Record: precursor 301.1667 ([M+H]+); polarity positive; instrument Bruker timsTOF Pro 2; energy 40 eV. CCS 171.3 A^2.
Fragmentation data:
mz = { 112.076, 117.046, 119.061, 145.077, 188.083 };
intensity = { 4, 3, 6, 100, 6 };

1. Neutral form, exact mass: 300.1586
2. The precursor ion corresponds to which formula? C16H21N4O2+
3. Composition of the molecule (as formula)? C16H20N4O2
4. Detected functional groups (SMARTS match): amide; pyridine; imidazole
5. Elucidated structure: CNC(=O)C1(C(=O)NCc2cn3c(C)cccc3n2)CCC1
